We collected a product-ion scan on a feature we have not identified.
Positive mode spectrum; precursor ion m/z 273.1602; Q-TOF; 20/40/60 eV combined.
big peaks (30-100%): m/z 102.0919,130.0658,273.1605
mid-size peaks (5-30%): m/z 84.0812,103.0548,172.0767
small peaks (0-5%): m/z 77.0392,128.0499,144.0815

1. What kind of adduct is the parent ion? [M+H]+
2. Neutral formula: C16H20N2O2
3. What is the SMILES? C1CC(CO)N(C(=O)CCc2ccc3[nH]ccc3c2)C1
